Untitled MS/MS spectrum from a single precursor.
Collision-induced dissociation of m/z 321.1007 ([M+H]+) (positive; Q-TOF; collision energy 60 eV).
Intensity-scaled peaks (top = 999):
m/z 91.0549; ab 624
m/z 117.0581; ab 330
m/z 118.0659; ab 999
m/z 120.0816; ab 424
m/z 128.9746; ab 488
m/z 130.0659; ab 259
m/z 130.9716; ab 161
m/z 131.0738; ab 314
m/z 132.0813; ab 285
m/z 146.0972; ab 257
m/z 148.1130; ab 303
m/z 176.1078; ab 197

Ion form [M+H]+; neutral M computed as 321.1007 - 1.0073 = 320.0934.
Mass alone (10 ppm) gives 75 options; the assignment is C16H17ClN2O3, error +2.0 ppm, RDBE 9.
Top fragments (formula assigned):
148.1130 C10H14N+, loss of C6H4ClNO3
131.0738 C9H9N+, loss of C7H9ClNO3
128.9746 C5H2ClO2+, loss of C11H16N2O
120.0816 C8H10N+, loss of C8H8ClNO3
118.0659 C8H8N+, loss of C8H10ClNO3
117.0581 C8H7N+, loss of C8H11ClNO3
91.0549 C7H7+, loss of C9H11ClN2O3; benzyl/tropylium
Here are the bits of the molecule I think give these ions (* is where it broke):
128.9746 *C(=O)c1ccc(Cl)o1
91.0549 *Cc1ccccc1*
The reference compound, O=C(NCc1ccccc1N1CCOCC1)c1ccc(Cl)o1, has the formula C16H17ClN2O3.
